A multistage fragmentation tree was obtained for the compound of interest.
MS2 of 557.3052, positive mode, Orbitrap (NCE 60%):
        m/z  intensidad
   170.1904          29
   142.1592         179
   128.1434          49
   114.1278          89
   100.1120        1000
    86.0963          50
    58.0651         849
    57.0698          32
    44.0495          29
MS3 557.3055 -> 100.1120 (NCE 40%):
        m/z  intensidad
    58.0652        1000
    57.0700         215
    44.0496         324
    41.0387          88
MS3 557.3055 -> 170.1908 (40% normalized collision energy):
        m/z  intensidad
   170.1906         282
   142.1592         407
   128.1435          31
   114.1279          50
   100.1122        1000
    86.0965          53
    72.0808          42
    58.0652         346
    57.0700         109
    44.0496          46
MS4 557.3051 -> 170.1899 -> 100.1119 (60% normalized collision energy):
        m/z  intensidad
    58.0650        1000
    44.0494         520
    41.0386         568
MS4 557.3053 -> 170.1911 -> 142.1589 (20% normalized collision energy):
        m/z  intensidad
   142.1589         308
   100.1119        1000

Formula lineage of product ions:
C31H45N2O5S+ -(C25H31NO5S)-> C6H14N+
C31H45N2O5S+ -(C20H21NO5S)-> C11H24N+ -(C5H10)-> C6H14N+
C31H45N2O5S+ -(C20H21NO5S)-> C11H24N+ -(C2H4)-> C9H20N+
ADDUCT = [M+H]+
FORMULA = C31H44N2O5S
NAME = Dronedarone
SMILES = CCCCc1oc2ccc(NS(C)(=O)=O)cc2c1C(=O)c1ccc(OCCCN(CCCC)CCCC)cc1
